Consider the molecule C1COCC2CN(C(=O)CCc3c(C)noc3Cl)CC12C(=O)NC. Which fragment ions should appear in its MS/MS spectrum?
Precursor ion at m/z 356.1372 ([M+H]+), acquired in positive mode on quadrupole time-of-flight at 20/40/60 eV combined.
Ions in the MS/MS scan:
(185.129, 100) C9H17N2O2+
(126.092, 87) C7H12NO+
(356.138, 85) C16H23ClN3O4+
(167.119, 50) C9H15N2O+
(320.161, 16) C16H22N3O4+
(130.006, 15) C5H5ClNO+
(154.087, 13) C8H12NO2+
(97.066, 10) C6H9O+
